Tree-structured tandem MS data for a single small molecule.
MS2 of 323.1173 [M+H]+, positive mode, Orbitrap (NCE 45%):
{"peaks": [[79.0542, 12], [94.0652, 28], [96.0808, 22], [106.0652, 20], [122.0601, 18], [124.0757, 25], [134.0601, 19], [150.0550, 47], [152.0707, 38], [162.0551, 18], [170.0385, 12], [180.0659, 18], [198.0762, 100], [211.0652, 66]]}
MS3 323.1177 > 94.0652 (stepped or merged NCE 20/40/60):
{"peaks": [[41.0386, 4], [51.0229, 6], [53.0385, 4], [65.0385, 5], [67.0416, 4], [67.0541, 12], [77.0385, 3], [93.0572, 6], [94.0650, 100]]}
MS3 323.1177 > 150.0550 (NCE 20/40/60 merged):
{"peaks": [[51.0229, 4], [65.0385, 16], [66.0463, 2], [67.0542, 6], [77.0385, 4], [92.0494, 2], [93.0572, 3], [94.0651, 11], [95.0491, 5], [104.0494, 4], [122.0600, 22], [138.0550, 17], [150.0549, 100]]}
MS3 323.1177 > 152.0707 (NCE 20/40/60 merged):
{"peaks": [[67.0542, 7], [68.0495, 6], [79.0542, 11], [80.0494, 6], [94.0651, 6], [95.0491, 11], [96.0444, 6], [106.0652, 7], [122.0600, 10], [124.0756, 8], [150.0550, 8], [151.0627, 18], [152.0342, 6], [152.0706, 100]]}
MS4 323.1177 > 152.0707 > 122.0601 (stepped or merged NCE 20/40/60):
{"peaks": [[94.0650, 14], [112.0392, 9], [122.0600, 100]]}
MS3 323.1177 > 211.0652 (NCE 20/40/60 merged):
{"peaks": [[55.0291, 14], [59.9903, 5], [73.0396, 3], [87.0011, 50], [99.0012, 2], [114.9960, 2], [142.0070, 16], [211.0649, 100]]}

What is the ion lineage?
C14H19N4O3S+ -(C8H11N3O3S)-> C6H8N+
C14H19N4O3S+ -(C6H11N3OS)-> C8H8NO2+
C14H19N4O3S+ -(C6H9N3OS)-> C8H10NO2+ -(CH2O)-> C7H8NO+
C14H19N4O3S+ -(C6H8O2)-> C8H11N4OS+
FORMULA: C14H18N4O3S
SMILES: CCCc1nnc(NC(=O)c2coc(C3CCOCC3)n2)s1
